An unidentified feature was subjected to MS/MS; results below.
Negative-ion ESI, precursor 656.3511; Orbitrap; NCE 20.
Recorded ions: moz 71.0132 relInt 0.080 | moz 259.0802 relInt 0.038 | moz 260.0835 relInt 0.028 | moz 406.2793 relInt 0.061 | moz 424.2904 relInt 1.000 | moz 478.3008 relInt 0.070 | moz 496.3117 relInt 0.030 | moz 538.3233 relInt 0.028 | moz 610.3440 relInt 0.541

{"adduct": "[M+HCOO]-", "neutral_mass": "611.3530", "precursor_ion": "C30H50N5O11-", "fragments": "610.3440 C29H48N5O9-", "neutral_losses": "CH2O2 (formic acid from the adduct) to 610.3440", "formula": "C29H49N5O9", "rdbe": "8", "class": "Depsipeptides", "groups": "lactone, lactam, alcohol, pyrrolidine", "smiles": "CCC(C)C1NC(=O)C2CCCN2C(=O)C(CC(O)CO)OC(=O)CCNC(=O)C(C)N(C)C(=O)C(C(C)C)N(C)C1=O", "name": "Destruxin Ed1"}
